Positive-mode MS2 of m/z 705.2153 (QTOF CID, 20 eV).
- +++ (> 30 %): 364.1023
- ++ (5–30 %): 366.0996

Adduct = [2M+Na]+
Neutral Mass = 341.1122
Formula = C14H17F2N5OS
